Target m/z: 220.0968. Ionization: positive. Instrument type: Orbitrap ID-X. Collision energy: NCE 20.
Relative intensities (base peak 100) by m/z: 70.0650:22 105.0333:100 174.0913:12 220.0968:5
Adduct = [M+H]+
Neutral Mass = 219.0895
Formula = C12H13NO3
Fragments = 174.0913 C11H12NO+; 105.0333 C7H5O+; 70.0650 C4H8N+
Smiles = O=C(c1ccccc1)N1CCCC1C(=O)O
